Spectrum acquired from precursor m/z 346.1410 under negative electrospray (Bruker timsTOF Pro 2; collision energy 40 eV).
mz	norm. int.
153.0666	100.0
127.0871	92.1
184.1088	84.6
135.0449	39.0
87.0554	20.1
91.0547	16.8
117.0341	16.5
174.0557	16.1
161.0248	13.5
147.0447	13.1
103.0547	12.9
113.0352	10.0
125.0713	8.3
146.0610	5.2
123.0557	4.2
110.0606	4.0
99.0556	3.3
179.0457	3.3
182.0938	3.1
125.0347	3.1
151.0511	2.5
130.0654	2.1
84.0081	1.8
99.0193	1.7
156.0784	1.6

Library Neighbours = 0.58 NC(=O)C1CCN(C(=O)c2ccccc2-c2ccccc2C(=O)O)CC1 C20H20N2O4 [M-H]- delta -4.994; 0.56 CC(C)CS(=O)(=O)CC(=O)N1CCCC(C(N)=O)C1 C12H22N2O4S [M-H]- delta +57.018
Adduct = [M-H]-
Formula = C17H21N3O5
Smiles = CNC(=O)C1CCCN1C(=O)CNC(=O)Cc1cccc(C(=O)O)c1
